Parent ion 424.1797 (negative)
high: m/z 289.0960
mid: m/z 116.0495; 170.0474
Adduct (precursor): [M+Cl]-
Determine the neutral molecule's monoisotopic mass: 389.2103
Proposed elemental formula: C24H27N3O2
Proposed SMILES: Cc1cccc(C(=O)Nc2c(C(=O)N3CCC(C)CC3)[nH]c3ccc(C)cc23)c1
Instrument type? Orbitrap ID-X
Energy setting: NCE 60%
